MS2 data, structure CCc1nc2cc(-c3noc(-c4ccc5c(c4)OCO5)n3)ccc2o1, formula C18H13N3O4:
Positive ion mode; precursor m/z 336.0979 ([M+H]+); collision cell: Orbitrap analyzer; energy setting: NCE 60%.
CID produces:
[189.066 999]  [149.023 485]  [173.071 186]  [174.042 108][C9H6N2O2+]  [336.098 65][C18H14N3O4+]  [65.038 52][C5H5+]  [121.028 44][C7H5O2+]  [188.082 39][C10H10N3O+]
